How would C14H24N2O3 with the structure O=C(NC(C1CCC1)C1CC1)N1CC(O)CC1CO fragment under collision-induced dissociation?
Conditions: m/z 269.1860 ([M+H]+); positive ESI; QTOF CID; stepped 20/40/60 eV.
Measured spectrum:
118.0867; 100 "C5H12NO2+" / 269.1865; 33 "C14H25N2O3+" / 100.0762; 25 "C5H10NO+" / 82.0658; 13 "C5H8N+" / 144.0658; 6 "C6H10NO3+" / 67.0551; 5 "C5H7+" / 126.1281; 5 "C8H16N+" / 109.1014; 4 "C8H13+" / 126.0553; 3 "C6H8NO2+" / 80.0501; 3 "C5H6N+" / 161.0929; 3 "C6H13N2O3+" / 81.0706; 2 "C6H9+" / 79.0549; 2 "C6H7+"
Ion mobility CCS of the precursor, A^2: 166.3
